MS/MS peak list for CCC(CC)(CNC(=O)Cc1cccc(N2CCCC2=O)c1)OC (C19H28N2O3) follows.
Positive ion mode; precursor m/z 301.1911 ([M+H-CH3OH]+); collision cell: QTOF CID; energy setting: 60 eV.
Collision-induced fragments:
high, >30%: 91.055 [C7H7+]	118.066 [C8H8N+]	119.073 [C8H9N+]	130.066 [C9H8N+]	131.074 [C9H9N+]	146.097 [C10H12N+]	174.092 [C11H12NO+]
mid, 5-30%: 105.071	106.067 [C7H8N+]	129.070 [C10H9+]	202.087 [C12H12NO2+]
CCS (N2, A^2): 171.3
